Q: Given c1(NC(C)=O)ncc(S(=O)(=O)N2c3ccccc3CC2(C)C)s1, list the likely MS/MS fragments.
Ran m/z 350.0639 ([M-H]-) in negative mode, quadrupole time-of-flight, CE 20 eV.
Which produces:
m/z        Intensity
83.026     5
138.997    7
146.098    84
156.000    25
203.967    30
210.060    52
286.103    4
350.064    100
Collision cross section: 178.7
